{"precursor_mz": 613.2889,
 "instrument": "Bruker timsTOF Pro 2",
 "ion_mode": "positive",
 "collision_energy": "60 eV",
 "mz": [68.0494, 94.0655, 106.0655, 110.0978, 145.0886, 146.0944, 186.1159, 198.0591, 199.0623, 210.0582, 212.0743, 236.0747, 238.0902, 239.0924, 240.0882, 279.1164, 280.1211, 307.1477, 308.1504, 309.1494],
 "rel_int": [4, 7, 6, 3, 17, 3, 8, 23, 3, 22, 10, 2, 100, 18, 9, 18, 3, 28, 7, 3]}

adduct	[2M+H]+
neutral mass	306.1402
formula	C16H22N2O2S
fragments	307.1477 C16H23N2O2S+, 279.1164 C14H19N2O2S+, 238.0902 C12H16NO2S+, 210.0582 C10H12NO2S+, 198.0591 C9H12NO2S+
groups	sulfone; tertiary amine; aniline nitrogen; benzene ring; pyrrolidine
smiles	CCS(=O)(=O)c1ccc(N2CCC(N3CC=CC3)C2)cc1
